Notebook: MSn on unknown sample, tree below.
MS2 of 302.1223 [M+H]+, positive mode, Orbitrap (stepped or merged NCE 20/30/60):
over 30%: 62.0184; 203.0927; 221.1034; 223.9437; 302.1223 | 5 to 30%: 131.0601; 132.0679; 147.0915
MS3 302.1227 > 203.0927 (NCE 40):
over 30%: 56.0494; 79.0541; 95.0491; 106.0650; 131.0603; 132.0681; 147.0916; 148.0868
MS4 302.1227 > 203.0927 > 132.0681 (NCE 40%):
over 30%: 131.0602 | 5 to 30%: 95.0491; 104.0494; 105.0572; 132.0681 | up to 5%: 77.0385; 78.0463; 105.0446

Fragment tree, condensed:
C12H15F3N5O+ -(C2H4F3N)-> C10H11N4O+
Question: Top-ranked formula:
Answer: C12H14F3N5O
Question: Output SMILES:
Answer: Cc1nn(C)c(C)c1-c1cc(C(=O)NCC(F)(F)F)[nH]n1
